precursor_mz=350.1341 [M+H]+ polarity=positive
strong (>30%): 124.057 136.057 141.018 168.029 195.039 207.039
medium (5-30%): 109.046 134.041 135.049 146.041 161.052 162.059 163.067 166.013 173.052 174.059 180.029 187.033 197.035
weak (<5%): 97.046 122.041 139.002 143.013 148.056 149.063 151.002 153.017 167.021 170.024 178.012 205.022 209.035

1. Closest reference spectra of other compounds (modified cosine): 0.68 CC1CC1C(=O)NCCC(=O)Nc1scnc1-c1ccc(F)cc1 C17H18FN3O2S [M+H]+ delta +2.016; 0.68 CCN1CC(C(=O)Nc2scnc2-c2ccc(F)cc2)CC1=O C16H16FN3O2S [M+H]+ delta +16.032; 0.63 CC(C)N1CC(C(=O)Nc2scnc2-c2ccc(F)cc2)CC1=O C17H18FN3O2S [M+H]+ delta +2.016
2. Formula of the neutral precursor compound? C17H20FN3O2S
3. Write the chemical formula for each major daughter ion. 207.039 C10H8FN2S+, 205.022 C10H6FN2S+, 195.039 C9H8FN2S+, 187.033 C10H7N2S+, 180.029 C9H7FNS+, 178.012 C9H5FNS+, 109.046 C7H6F+, 97.046 C6H6F+
4. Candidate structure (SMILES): CC(C)(C)CC(=O)NCC(=O)Nc1scnc1-c1ccc(F)cc1
5. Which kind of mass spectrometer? Bruker timsTOF Pro 2
6. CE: 60 eV
7. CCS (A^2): 180.6
